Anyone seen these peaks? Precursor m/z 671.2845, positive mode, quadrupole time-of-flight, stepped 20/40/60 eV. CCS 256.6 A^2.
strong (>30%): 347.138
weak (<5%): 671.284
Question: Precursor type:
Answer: [2M+Na]+
Question: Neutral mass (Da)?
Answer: 324.1474
Question: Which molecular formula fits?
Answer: C19H20N2O3
Question: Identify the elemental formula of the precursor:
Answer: C38H40N4NaO6+
